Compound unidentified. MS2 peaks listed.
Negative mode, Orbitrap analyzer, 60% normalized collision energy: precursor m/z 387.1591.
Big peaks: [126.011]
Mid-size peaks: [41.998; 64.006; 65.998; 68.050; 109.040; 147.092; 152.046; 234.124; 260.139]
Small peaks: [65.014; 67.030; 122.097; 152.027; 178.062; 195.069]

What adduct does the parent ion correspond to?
[M-H]-
Mass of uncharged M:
388.1666
Parent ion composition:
C20H24ClN4O2-
Peak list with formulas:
234.124 C12H16N3O2-; 152.046 C6H6N3O2-; 147.092 C9H11N2-; 126.011 C6H5ClN-; 109.040 C5H5N2O-; 68.050 C4H6N-; 64.006 C3N2-; 41.998 CNO-
What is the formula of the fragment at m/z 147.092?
C9H11N2-
Which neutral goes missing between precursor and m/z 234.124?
C8H8ClN
Diagnostic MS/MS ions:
41.998 = cyanate
Formula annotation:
C20H25ClN4O2
Degrees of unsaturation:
10
Structural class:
Diazinanes / Piperazines
What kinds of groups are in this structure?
aniline nitrogen, benzene ring, piperazine, pyrimidine, aryl chloride
Q: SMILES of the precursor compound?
c1ccc(Cl)cc1N1CCN(c2cc(=O)n(C3CCCCC3)c(=O)[nH]2)CC1
